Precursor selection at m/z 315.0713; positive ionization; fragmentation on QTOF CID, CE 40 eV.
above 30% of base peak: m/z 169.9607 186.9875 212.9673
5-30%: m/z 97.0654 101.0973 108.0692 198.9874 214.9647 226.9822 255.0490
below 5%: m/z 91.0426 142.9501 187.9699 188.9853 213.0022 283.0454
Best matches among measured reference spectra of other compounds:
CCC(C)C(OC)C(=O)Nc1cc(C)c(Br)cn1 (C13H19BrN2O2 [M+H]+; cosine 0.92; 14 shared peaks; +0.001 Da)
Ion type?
[M+H]+
Chemical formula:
C13H19BrN2O2
Parent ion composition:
C13H20BrN2O2+
Write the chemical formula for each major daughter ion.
226.9822 C8H8BrN2O+, 212.9673 C7H6BrN2O+, 198.9874 C7H8BrN2+, 186.9875 C6H8BrN2+, 169.9607 C6H5BrN+, 108.0692 C6H8N2+, 101.0973 C6H13O+, 97.0654 C6H9O+
Substructures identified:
amide; methoxy; pyridine; aryl bromide
Best-matching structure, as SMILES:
CCC(C)C(OC)C(=O)Nc1ncc(C)cc1Br
